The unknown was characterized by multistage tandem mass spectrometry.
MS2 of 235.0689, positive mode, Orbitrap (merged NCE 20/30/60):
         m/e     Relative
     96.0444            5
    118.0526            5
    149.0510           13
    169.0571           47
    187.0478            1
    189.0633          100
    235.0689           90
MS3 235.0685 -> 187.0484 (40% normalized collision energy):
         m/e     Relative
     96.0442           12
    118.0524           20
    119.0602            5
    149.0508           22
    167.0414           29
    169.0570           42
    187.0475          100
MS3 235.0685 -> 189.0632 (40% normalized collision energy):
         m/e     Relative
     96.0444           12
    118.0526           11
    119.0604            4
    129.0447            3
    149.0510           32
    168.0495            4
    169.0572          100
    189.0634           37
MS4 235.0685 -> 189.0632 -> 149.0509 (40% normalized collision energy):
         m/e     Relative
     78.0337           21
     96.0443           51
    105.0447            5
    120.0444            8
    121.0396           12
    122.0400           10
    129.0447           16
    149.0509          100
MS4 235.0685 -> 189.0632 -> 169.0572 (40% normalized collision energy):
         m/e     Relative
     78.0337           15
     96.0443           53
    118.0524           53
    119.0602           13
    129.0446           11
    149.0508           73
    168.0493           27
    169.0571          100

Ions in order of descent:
C9H10F3N2O2+ -(CH4O2)-> C8H6F3N2+
C9H10F3N2O2+ -(CH2O2)-> C8H8F3N2+ -(F2H2)-> C8H6FN2+
C9H10F3N2O2+ -(CH2O2)-> C8H8F3N2+ -(FH)-> C8H7F2N2+
1. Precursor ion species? [M+H]+
2. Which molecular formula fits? C9H9F3N2O2
3. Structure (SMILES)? FC(F)(F)c1cn2c(n1)C(C(=O)O)CCC2
4. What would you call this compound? 2-(trifluoromethyl)-5H,6H,7H,8H-imidazo[1,2-a]pyridine-8-carboxylic acid
